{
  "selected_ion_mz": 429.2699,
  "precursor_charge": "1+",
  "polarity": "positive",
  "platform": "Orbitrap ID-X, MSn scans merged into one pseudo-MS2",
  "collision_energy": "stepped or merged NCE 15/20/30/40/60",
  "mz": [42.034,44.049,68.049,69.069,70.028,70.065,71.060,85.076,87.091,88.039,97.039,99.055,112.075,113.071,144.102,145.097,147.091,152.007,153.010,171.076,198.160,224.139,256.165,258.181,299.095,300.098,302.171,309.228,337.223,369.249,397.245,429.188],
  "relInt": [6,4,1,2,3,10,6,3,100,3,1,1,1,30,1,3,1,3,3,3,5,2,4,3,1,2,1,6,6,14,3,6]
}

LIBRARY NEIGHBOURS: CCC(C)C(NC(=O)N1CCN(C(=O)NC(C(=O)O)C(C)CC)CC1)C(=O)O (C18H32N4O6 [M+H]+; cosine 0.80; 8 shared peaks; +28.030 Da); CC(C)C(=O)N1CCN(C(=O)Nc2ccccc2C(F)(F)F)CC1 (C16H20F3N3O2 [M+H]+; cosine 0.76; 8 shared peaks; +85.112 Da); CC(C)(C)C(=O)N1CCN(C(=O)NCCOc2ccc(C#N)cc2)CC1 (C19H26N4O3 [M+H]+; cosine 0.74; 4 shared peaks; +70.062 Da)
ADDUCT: [M+H]+
CANDIDATE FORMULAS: C21H34F6N2 (0.0 ppm), C14H37N8O5P (+0.4 ppm), C21H43ClFO3P (+0.9 ppm), C20H36N4O6 (-2.0 ppm); 35 CHNOPSFCl formulas within 5 ppm
FORMULA: C20H36N4O6
FRAGMENTS: 369.249 C18H33N4O4+; 113.071 C5H9N2O+; 87.091 C4H11N2+
RDBE: 5
SMILES: CCC(C)C(NC(=O)N1CCN(C(=O)NC(C(=O)OC)C(C)CC)CC1)C(=O)OC
